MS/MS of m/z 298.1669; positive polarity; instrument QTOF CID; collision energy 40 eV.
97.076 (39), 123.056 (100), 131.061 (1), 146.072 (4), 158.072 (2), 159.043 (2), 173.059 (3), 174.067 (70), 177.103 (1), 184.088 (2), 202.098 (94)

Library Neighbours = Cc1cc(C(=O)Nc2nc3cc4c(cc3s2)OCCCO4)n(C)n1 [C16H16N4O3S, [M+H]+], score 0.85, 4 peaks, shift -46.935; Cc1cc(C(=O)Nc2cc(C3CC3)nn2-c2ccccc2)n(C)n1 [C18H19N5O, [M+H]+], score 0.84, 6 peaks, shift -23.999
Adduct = [M+H]+
Candidate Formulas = C16H19N5O (+2.2 ppm), C10H21F2N5O3 (-5.5 ppm), C11H25FN3O3P (-7.2 ppm); 19 CHNOPSFCl formulas within 10 ppm
Formula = C16H19N5O
Fragments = 202.098 C11H12N3O+; 174.067 C9H8N3O+; 146.072 C8H8N3+; 123.056 C6H7N2O+; 97.076 C5H9N2+
Smiles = CCn1c(NC(=O)c2cc(C)nn2C)nc2cc(C)ccc21
